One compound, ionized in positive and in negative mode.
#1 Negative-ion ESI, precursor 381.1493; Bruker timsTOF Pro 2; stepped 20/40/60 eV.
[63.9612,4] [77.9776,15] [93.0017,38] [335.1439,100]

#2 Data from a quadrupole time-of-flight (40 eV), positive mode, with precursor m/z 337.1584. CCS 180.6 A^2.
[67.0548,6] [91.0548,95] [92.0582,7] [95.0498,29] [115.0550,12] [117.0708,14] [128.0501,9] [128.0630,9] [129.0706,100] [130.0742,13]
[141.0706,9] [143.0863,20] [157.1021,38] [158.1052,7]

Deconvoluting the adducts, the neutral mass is 336.1511 from 381.1493 as [M+HCOO]-; 336.1511 from 337.1584 as [M+H]+.
{"formula": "C17H24N2O3S", "fragments": "from the [M+H]+ precursor, 157.1021 C12H13+; 143.0863 C11H11+; 129.0706 C10H9+; 95.0498 C6H7O+; 91.0548 C7H7+", "smiles": "CS(=O)(=O)CCNC(=O)N1CC(c2ccccc2)C2(CCC2)C1", "name": "N-(2-methanesulfonylethyl)-8-phenyl-6-azaspiro[3.4]octane-6-carboxamide"}
